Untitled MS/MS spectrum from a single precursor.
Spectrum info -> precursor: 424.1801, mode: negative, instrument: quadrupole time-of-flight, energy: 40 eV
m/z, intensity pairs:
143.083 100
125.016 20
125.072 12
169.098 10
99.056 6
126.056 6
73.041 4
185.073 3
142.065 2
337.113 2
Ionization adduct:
[M-H]-
Which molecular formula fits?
C24H28ClN3O2
Report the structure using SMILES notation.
CC(Cc1cccc(Cl)c1)NC(=O)C(Cc1c[nH]c2ccccc12)NC(=O)C(C)C
